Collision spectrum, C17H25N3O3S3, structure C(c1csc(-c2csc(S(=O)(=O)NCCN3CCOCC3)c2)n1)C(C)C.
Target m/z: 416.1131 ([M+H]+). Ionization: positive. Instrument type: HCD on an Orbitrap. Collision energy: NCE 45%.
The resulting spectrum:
**Strong [over 30%]** 114.091
**Medium [5 to 30%]** 70.065,84.081,88.075,100.075,179.994,193.064,222.041,329.045,416.113
**Weak [up to 5%]** 42.034,86.096,112.076,223.048,224.056,288.018
